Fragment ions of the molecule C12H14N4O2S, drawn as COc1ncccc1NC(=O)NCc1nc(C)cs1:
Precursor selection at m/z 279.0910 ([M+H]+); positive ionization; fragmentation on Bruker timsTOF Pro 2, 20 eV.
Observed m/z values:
Intense (30-100%): m/z 112.022	129.049	151.051	155.028
Moderate (5-30%): m/z 125.072
Faint (0-5%): m/z 110.048	279.092
CCS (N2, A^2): 163.9
